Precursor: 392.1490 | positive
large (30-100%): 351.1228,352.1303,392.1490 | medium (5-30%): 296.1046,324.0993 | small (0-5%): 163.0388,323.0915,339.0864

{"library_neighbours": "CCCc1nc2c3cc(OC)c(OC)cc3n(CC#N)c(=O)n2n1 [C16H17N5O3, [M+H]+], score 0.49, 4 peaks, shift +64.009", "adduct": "[M+H]+", "candidate_formulas": "C15H22F5NO5 (-0.2 ppm), C23H21NO5 (-0.6 ppm), C15H23ClFN5O4 (-1.4 ppm), C16H18FN7O4 (+3.3 ppm), C20H22FNO6 (-3.6 ppm); 58 CHNOPSFCl formulas within 5 ppm", "formula": "C23H21NO5", "class": "Isoflavonoids / Isoflav-2-enes", "smiles": "C(C#N)Oc1cc2oc(C)c(-c3ccc4c(c3)OCCCO4)c(=O)c2cc1CC", "instrument": "Orbitrap ID-X", "collision_energy": "merged NCE 20/45/60"}
